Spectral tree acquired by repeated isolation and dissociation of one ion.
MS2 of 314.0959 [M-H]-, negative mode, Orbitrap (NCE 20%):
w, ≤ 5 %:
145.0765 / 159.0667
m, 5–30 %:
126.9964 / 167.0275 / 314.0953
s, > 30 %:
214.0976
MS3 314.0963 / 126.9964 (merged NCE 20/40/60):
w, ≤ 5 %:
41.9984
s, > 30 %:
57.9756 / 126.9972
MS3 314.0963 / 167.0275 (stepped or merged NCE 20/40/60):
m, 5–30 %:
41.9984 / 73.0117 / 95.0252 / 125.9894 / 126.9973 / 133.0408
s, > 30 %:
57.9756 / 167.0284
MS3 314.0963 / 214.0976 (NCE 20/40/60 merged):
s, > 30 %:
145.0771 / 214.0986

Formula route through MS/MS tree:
C16H16N3O2S-, minus C12H13NO gives C4H3N2OS-
C16H16N3O2S-, minus C9H9NO gives C7H7N2OS-
Question: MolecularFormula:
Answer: C16H17N3O2S
Question: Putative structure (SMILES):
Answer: Cc1cccc(C)c1NC(=O)CC1CSc2nccc(=O)n21
